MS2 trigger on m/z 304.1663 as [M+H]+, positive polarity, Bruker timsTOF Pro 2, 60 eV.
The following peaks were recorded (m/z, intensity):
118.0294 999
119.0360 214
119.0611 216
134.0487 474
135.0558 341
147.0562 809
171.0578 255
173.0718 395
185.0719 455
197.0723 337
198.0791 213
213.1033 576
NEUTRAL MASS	303.1583
FORMULA	C16H21N3O3
FRAGMENTS	213.1033 C13H13N2O+, 185.0719 C11H9N2O+, 147.0562 C8H7N2O+, 134.0487 C7H6N2O+, 118.0294 C7H4NO+
SMILES	CN(C)C(=O)CC1(O)CCCN(c2nccc3occc23)C1
NAME	2-(1-{furo[3,2-c]pyridin-4-yl}-3-hydroxypiperidin-3-yl)-N,N-dimethylacetamide
